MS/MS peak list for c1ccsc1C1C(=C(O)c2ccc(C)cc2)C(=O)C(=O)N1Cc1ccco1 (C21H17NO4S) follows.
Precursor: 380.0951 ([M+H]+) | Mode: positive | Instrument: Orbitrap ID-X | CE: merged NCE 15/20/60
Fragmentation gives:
0-5%: 91.054 [C7H7+]; 109.064; 268.098 [C16H14NO3+]
5-30%: 53.038 [C4H5+]; 283.043 [C16H11O3S+]; 296.092 [C17H14NO4+]; 380.095 [C21H18NO4S+]
30-100%: 81.033 [C5H5O+]; 119.049 [C8H7O+]; 255.048 [C15H11O2S+]
